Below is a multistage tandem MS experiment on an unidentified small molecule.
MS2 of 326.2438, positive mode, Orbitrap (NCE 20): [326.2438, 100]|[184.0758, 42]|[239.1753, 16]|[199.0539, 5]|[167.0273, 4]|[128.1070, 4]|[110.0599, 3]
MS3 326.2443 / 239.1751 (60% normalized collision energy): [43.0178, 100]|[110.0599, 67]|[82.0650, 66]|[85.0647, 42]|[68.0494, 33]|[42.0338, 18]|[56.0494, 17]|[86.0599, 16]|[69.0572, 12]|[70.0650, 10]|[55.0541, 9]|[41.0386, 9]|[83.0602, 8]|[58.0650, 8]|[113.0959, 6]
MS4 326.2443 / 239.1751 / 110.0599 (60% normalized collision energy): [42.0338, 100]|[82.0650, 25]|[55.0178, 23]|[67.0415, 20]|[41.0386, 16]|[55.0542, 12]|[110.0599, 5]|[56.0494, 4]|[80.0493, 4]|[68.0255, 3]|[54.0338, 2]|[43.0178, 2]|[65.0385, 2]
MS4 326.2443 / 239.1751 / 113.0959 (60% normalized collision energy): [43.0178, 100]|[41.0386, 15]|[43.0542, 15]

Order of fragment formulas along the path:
C17H32N3O3+, minus C4H9NO gives C13H23N2O2+, minus C7H15NO gives C6H8NO+
C17H32N3O3+, minus C4H9NO gives C13H23N2O2+, minus C6H10N2O gives C7H13O+
What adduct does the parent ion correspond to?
[M+H]+
Formula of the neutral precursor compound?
C17H31N3O3
Resolved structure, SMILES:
C1(C)(C(C)NC2CC(=O)N(CCN3CCOCC3)C2)CCCO1
